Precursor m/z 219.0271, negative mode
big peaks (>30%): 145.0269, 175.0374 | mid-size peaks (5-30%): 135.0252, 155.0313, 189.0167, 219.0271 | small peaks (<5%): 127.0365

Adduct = [M-H]-
Formula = C9H7F3O3
Fragments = 189.0167 C8H4F3O2-, 175.0374 C8H6F3O-, 155.0313 C8H5F2O-, 145.0269 C7H4F3-, 135.0252 C8H4FO-
Neutral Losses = CH2O (formaldehyde) to 189.0167, CO2 (carbon dioxide) to 175.0374
Smiles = COc1cc(C(F)(F)F)ccc1C(=O)O
Instrument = Orbitrap ID-X
Collision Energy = NCE 15%
